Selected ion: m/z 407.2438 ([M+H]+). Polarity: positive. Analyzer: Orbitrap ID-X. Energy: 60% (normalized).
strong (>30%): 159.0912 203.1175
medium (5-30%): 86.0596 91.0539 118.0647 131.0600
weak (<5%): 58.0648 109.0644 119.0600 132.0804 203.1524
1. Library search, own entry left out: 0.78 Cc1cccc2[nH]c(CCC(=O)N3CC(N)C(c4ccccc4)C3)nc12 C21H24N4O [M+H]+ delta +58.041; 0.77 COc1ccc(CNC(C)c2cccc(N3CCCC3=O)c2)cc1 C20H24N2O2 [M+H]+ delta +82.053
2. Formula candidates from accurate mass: C16H31F5N4O2 (-0.5 ppm), C24H30N4O2 (-0.9 ppm), C18H35ClF4N2O (-2.2 ppm), C17H27FN10O (+2.9 ppm), C18H36Cl2N6 (-3.3 ppm); 29 CHNOPSFCl formulas within 5 ppm
3. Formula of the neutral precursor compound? C24H30N4O2
4. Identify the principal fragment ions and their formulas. 203.1175 C12H15N2O+; 159.0912 C10H11N2+; 131.0600 C8H7N2+; 118.0647 C8H8N+; 91.0539 C7H7+; 86.0596 C4H8NO+
5. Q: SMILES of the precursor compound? Cc1ccc(N=C(C(=Nc2ccc(C)cc2)N2CCOCC2)N2CCOCC2)cc1
